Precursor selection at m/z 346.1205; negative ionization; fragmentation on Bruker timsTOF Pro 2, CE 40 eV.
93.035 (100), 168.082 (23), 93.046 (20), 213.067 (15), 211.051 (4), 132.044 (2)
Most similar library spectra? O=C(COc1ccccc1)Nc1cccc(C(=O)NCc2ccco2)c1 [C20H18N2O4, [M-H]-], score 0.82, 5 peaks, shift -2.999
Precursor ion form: [M-H]-
Monoisotopic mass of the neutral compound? 347.1270
Best-fit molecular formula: C20H17N3O3
Give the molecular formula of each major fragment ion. 213.067 C12H9N2O2-, 93.046 C5H5N2-, 93.035 C6H5O-
Neutral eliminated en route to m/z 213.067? C8H7NO
Annotation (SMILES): O=C(COc1ccc(C(=O)Nc2ccccn2)cc1)Nc1ccccc1
